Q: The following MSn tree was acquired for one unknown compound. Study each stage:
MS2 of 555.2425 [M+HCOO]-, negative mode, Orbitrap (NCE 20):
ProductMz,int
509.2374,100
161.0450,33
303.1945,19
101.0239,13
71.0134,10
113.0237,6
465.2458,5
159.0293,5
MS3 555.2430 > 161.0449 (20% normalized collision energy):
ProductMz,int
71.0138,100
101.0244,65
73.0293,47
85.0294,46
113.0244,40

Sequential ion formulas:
C27H39O12- -(C21H30O7)-> C6H9O5-
Q: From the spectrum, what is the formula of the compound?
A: C26H38O10
Q: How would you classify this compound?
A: Terpene glycosides
Q: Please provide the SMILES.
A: C(O)C1(C)C(OC2OC(CO)C(O)C(O)C2O)CCC2(C)C(C(=O)CC3=CCOC3=O)C(=C)CCC12
